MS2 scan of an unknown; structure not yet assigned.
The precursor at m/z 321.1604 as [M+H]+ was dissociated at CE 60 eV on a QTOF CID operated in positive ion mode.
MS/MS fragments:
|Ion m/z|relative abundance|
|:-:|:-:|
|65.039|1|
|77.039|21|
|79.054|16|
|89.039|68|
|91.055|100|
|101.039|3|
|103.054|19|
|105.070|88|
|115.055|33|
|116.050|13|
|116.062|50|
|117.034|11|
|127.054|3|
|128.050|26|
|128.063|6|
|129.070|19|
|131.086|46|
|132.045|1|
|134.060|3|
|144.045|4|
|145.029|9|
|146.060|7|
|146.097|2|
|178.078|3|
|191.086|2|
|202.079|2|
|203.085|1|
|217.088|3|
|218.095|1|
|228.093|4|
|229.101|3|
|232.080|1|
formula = C20H20N2O2
smiles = O=C1NCC(C(=O)N2CCCc3ccccc3C2)c2ccccc21
